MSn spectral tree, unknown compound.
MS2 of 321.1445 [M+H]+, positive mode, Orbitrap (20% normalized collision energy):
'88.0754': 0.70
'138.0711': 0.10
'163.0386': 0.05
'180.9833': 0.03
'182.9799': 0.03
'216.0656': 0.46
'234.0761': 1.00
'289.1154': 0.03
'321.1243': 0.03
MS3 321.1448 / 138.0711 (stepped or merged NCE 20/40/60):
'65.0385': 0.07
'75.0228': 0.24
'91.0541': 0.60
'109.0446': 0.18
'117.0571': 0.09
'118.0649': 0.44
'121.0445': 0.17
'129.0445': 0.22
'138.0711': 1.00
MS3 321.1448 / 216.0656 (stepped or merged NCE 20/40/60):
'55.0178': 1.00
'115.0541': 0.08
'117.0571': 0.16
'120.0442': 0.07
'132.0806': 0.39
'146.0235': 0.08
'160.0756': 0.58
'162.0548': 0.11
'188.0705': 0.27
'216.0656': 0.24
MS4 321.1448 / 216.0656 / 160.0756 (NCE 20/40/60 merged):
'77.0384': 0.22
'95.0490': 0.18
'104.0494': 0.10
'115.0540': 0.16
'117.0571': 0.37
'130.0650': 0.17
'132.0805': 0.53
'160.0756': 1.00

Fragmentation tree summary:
C16H21N2O5+, minus C4H11NO2 gives C12H10NO3+, minus C2O2 gives C10H10NO+
So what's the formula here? C16H20N2O5
SMILES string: c1ccc(NC(=O)CCCC(=O)O)c(C(=O)N2CCOCC2)c1
Molecule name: 5-[2-(4-morpholinylcarbonyl)anilino]-5-oxopentanoic acid
